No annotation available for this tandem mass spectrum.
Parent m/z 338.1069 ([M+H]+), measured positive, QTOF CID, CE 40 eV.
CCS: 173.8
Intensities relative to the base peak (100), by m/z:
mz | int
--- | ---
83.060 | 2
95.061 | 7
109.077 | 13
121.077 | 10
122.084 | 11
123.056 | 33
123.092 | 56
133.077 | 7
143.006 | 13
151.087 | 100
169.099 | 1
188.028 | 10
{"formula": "C16H17ClFN3O2", "groups": "amide; benzene ring; imidazole; aryl fluoride; aryl chloride", "smiles": "Cc1c[nH]c(C2(NC(=O)Cc3cccc(Cl)c3F)CCOC2)n1"}
